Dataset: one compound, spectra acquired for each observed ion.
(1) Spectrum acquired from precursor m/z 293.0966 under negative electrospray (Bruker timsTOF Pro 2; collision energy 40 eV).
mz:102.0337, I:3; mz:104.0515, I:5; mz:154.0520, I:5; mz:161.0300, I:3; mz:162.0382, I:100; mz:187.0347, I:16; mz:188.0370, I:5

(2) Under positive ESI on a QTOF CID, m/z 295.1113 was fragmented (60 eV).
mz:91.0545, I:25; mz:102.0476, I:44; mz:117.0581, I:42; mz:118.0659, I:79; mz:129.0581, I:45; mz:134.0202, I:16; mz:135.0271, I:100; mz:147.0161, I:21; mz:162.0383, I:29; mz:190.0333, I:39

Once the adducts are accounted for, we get 294.1039 from 293.0966 as [M-H]-; 294.1040 from 295.1113 as [M+H]+.
Formula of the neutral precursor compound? C14H18N2O3S
Annotate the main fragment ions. from the [M+H]+ precursor, 190.0333 C10H8NOS+; 162.0383 C9H8NS+
What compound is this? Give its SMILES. COCC(CO)NC(=O)c1c[nH]cc1-c1ccc(C)s1
